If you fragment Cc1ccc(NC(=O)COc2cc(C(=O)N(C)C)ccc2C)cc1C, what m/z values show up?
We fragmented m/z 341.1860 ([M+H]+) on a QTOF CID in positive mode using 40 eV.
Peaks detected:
dominant: 296.1291 [C18H18NO3+] / 135.0445 [C8H7O2+] | intermediate: 250.1238 [C17H16NO+] / 238.1239 [C16H16NO+] / 180.1022 [C10H14NO2+] / 175.0402 [C10H7O3+] / 162.0919 [C10H12NO+] / 147.0446 [C9H7O2+] / 134.0968 [C9H12N+] / 121.0654 [C8H9O+] / 119.0863 / 119.0497 [C8H7O+]
CCS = 183.2
